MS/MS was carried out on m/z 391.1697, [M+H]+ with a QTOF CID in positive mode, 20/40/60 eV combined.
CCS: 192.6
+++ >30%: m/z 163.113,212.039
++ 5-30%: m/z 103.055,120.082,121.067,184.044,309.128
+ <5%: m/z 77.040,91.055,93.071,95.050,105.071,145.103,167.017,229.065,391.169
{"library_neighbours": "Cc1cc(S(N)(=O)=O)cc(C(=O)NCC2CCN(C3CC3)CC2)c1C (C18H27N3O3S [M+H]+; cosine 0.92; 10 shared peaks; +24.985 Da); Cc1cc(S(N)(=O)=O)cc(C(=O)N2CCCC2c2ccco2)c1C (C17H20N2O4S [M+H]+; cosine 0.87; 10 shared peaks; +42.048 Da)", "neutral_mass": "390.1613", "formula": "C20H26N2O4S", "smiles": "Cc1ccc(C2CCCCCN2C(=O)c2cc(S(N)(=O)=O)cc(C)c2C)o1"}
